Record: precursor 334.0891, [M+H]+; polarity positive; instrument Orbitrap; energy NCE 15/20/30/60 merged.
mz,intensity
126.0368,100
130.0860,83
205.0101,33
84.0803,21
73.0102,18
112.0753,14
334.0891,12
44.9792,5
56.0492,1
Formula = C12H19N3O4S2
Groups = carboxylic acid; sulfonamide; piperidine; thiazole
Smiles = Cc1csc(C(C)NS(=O)(=O)N2CCCC(C(=O)O)C2)n1
